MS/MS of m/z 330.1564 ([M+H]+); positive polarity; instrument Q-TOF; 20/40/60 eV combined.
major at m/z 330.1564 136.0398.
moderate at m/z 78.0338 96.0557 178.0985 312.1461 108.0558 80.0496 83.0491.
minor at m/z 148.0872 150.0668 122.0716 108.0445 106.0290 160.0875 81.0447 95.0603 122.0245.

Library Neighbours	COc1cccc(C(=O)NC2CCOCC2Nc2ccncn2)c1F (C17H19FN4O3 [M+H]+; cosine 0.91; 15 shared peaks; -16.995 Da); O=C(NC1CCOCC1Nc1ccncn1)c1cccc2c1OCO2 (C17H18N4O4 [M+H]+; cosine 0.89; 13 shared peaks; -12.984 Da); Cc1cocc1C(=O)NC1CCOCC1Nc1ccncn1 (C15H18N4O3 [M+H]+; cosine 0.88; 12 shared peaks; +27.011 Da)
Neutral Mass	329.1488
Formula	C16H19N5O3
Fragments	312.1461 C16H18N5O2+; 178.0985 C9H12N3O+; 136.0398 C7H6NO2+; 108.0558 C5H6N3+; 96.0557 C4H6N3+; 83.0491 C5H7O+; 80.0496 C5H6N+; 78.0338 C5H4N+
Smiles	COc1ncccc1C(=O)NC1CCOCC1Nc1ccncn1
